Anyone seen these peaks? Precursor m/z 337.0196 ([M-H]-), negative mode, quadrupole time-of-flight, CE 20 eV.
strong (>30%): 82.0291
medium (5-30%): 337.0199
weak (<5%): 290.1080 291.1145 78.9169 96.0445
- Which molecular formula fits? C14H15BrN2O3
- Peak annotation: 82.0291 C4H4NO-
- Interpret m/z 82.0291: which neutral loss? C10H10BrNO2
- RDB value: 8
- Predicted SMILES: Cc1conc1CN(CC(=O)O)Cc1cccc(Br)c1
